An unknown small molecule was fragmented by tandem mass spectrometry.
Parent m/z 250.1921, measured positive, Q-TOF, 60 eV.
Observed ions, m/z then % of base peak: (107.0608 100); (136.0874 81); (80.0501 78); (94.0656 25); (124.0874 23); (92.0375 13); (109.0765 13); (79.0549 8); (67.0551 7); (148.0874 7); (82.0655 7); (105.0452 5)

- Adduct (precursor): [M+H]+
- How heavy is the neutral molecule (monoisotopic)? 249.1841
- What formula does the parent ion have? C14H24N3O+
- Determine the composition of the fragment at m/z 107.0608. C6H7N2+
- Proposed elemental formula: C14H23N3O
- RDBE: 5
- In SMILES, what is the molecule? Cc1cnc(NCC2(C)CCCCC2O)nc1C
- What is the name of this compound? 2-{[(4,5-dimethylpyrimidin-2-yl)amino]methyl}-2-methylcyclohexan-1-ol
